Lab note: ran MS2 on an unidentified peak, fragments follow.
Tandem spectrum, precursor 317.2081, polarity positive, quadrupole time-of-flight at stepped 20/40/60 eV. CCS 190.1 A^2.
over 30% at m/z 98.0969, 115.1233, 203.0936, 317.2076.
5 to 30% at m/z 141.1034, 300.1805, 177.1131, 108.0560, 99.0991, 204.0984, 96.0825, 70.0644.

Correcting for [M+H]+, the parent compound comes out at 317.2081 - 1.0073 = 316.2008 Da.
Candidate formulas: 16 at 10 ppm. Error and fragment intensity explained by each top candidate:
C16H32N2S2 +0.4 ppm, 82%
C16H24N6O -1.1 ppm, 96%
C13H25FN6O2 -4.7 ppm, 89%
C14H29N4O2P -6.3 ppm, 89%
C15H29ClN4O -6.8 ppm, 87%
C16H24N6O accounts for the largest share of fragment intensity and is selected (-1.1 ppm, RDBE 8).
Subformula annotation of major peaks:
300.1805 C16H22N5O+, loss of ammonia (H3N)
203.0936 C10H11N4O+, loss of C6H14N2
177.1131 C9H13N4+, loss of C7H12N2O
141.1034 C7H13N2O+, loss of C9H12N4
115.1233 C6H15N2+, loss of C10H10N4O
108.0560 C5H6N3+, loss of C11H19N3O
98.0969 C6H12N+, loss of C10H13N5O
96.0825 C6H10N+, loss of C10H15N5O
70.0644 C4H8N+, loss of C12H17N5O
Observed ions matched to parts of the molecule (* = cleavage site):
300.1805 *CC1CCCCN1C(=O)Nc1ccc2nnc(C(C)C)n2c1
203.0936 *C(=O)Nc1ccc2nnc(C(C)C)n2c1
177.1131 *Nc1ccc2nnc(C(C)C)n2c1
141.1034 *C(=O)N1CCCCC1CN
Formula C16H24N6O - structure CC(C)c1nnc2ccc(NC(=O)N3CCCCC3CN)cn12.
